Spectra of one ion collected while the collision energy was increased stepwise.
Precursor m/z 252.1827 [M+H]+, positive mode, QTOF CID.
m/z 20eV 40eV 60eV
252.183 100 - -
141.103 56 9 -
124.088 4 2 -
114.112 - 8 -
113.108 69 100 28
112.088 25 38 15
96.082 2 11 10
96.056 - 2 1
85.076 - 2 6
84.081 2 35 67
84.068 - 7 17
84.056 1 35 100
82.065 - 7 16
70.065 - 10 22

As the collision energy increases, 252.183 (C12H22N5O+) gives way to 84.056 (C3H6N3+) as the dominant ion.
Which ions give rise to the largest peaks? 141.103 C7H13N2O+; 113.108 C6H13N2+; 112.088 C5H10N3+; 96.082 C6H10N+; 84.081 C5H10N+; 84.068 C4H8N2+; 84.056 C3H6N3+; 82.065 C5H8N+. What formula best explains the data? C12H21N5O. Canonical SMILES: CCC1C(=O)NCCN1Cc1c(C)nnn1CC.
